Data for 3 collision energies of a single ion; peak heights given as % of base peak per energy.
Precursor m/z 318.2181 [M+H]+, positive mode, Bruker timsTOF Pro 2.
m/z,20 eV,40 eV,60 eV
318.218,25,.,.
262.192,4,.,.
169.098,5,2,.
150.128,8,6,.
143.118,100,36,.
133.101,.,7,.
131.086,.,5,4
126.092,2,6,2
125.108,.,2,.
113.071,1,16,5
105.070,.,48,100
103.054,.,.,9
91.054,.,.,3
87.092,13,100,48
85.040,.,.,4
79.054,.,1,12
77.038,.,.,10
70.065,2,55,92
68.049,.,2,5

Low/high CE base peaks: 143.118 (C7H15N2O+) / 105.070 (C8H9+).
Formula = C18H27N3O2
Smiles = CCC(=O)N1CCC(NC(=O)NCCCc2ccccc2C)C1
Name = 1-[3-(2-methylphenyl)propyl]-3-(1-propanoylpyrrolidin-3-yl)urea
